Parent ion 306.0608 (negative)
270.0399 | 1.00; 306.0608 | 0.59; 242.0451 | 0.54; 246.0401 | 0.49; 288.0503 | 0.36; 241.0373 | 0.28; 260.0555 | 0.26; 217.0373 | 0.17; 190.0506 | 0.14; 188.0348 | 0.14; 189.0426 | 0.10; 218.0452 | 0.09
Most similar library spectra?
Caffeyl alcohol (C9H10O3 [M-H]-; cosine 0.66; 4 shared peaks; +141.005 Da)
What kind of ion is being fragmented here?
[M-H]-
Which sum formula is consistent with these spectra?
C14H13NO7
Which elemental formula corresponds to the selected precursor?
C14H12NO7-
Which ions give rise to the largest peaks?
288.0503 C14H10NO6-, 270.0399 C14H8NO5-, 260.0555 C13H10NO5-, 246.0401 C12H8NO5-, 242.0451 C13H8NO4-, 190.0506 C10H8NO3-, 189.0426 C10H7NO3-, 188.0348 C10H6NO3-
Which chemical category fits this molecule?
Organoheterocyclic compounds > Quinolines and derivatives > Benzoquinolines
Identify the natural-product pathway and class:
Alkaloids; Tyrosine alkaloids
Which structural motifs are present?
lactam, phenol, alcohol, benzene ring
Structure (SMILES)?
OC1C(O)C=C2c3cc4c(c(O)c3C(=O)NC2C1O)OCO4
Which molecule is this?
Narciclasine
Usual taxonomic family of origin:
Amaryllidaceae
Instrument:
Orbitrap ID-X, MSn scans merged into one pseudo-MS2
CE:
NCE 20/30/40/60 merged
